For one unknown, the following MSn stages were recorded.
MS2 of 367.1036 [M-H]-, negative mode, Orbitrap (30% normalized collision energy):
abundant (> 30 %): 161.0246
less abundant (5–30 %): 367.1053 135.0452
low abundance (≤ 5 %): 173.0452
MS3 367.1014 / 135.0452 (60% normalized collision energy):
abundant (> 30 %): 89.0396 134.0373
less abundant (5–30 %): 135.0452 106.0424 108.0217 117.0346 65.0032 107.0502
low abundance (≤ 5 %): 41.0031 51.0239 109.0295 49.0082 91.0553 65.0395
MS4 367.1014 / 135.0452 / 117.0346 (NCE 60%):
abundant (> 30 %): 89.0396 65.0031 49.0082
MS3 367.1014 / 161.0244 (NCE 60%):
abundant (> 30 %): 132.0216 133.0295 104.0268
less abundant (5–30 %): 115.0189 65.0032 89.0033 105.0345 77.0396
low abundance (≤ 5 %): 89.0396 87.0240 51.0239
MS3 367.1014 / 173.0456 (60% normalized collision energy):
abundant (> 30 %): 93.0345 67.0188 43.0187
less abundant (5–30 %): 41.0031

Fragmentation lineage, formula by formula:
C17H19O9-, minus C9H12O7 gives C8H7O2-, minus H2O gives C8H5O-
C17H19O9-, minus C8H14O6 gives C9H5O3-
C17H19O9-, minus C10H10O4 gives C7H9O5-
{"formula": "C17H20O9", "class": "Organooxygen compounds / Alcohols and polyols", "np_class": "Shikimates and Phenylpropanoids / Phenylpropanoids (C6-C3)", "smiles": "C(=CC(=O)OC1CC(O)(C(=O)OC)CC(O)C1O)c1ccc(O)c(O)c1", "reported_from": "Sinoadina racemosa, Chimarrhis turbinata, among others"}
